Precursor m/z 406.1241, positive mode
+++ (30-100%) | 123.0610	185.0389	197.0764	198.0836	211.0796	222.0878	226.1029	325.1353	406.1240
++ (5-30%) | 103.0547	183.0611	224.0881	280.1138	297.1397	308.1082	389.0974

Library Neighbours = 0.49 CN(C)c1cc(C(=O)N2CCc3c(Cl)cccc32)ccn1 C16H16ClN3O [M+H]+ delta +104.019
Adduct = [M+H]+
Candidate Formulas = C16H21F2N3O5S (-0.4 ppm), C10H21ClFN7O7 (-1.7 ppm), C19H20FN3O4S (+2.4 ppm), C16H25Cl2N5OS (+2.8 ppm); 165 CHNOPSFCl formulas within 10 ppm
Formula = C19H20FN3O4S
Fragments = 325.1353 C19H18FN2O2+; 308.1082 C19H15FNO2+; 297.1397 C18H18FN2O+; 280.1138 C18H15FNO+; 123.0610 C8H8F+
Smiles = C(=O)(NCCc1ccc(F)cc1)C1CC(=O)N(c2cccc(S(N)(=O)=O)c2)C1
Instrument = Bruker timsTOF Pro 2
Collision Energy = 20/40/60 eV combined
Ccs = 190.9
